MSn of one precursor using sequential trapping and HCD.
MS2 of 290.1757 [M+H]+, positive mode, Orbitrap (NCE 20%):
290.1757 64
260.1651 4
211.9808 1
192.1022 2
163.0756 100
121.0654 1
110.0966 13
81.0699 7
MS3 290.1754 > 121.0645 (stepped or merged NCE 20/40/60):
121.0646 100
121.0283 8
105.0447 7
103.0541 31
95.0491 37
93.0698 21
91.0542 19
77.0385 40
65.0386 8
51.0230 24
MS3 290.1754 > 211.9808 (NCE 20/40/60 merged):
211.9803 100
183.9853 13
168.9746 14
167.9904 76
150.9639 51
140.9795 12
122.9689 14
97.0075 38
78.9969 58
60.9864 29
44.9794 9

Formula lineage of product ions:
C17H24NO3+ -(C9H15NO2)-> C8H9O+
{"formula": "C17H23NO3", "smiles": "CCOc1cc(C(=O)N2CCC3(CCO3)CC2)ccc1C", "name": "7-(3-ethoxy-4-methylbenzoyl)-1-oxa-7-azaspiro[3.5]nonane"}
